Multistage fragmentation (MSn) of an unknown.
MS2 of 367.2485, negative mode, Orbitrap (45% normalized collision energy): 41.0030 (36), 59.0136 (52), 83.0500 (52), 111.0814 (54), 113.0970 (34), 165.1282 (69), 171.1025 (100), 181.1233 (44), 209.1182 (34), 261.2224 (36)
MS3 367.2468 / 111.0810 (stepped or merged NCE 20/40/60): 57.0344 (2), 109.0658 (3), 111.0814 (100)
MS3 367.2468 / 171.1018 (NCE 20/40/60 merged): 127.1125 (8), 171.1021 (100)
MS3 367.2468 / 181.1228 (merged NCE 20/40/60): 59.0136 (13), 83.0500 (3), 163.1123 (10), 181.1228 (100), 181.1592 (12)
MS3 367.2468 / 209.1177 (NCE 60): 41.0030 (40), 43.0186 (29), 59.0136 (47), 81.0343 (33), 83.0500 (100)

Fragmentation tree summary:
C21H35O5-, minus C14H24O4 gives C7H11O-
C21H35O5-, minus C12H20O2 gives C9H15O3-
C21H35O5-, minus C10H18O3 gives C11H17O2-
C21H35O5-, minus C9H18O2 gives C12H17O3-
Which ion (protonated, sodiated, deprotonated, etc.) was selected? [M-H]-. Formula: C21H36O5. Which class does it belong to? Eicosanoids. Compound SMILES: C(C=CCCCC(=O)O)C1C(O)CC(O)C1C=CC(C)(O)CCCCC. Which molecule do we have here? Carboprost.
